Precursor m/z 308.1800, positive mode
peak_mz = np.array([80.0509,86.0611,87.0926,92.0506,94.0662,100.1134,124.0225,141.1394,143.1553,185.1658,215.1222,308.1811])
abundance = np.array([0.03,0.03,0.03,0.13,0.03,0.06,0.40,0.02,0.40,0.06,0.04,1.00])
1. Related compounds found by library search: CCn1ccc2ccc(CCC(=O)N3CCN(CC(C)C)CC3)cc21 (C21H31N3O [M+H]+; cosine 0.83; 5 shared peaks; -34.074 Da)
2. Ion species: [M+H]+
3. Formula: C16H25N3OS
4. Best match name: 1-[4-methyl-2-(propan-2-yl)piperazin-1-yl]-2-{[(pyridin-3-yl)methyl]sulfanyl}ethan-1-one
5. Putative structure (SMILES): CC(C)C1CN(C)CCN1C(=O)CSCc1cccnc1
6. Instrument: Bruker timsTOF Pro 2
7. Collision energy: stepped 20/40/60 eV
